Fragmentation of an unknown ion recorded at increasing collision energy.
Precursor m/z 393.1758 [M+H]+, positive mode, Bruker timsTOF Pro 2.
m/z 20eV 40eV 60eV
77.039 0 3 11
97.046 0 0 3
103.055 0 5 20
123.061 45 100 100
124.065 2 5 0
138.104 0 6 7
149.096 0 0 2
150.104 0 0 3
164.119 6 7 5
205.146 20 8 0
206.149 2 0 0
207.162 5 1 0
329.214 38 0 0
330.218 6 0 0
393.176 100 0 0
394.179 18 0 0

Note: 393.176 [C19H26FN4O2S+] is the top peak at low CE, replaced by 123.061 [C8H8F+] once the energy is high.
List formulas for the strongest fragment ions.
123.061 C8H8F+
Molecular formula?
C19H25FN4O2S
Canonical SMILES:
Cc1ccc(CS(=O)(=O)N2CCN(c3nccc(C(C)C)n3)CC2)cc1F
